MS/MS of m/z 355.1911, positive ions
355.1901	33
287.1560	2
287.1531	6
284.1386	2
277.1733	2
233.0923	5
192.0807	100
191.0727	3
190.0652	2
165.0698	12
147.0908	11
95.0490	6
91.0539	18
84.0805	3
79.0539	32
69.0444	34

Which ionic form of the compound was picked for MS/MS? [M+H-H2O]+. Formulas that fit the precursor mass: C15H34ClN2O4P (-0.2 ppm), C23H24N4O (-1.7 ppm), C12H26F2N6O5 (+3.0 ppm), C17H29ClN4O3 (+4.2 ppm); 31 CHNOPSFCl formulas within 5 ppm. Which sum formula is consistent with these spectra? C23H24N4O. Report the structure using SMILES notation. N#Cc1ccccc1-c1ccc(CNC2CC(Cn3cccn3)CC2O)cc1. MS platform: Orbitrap ID-X. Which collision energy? stepped or merged NCE 20/45/60.
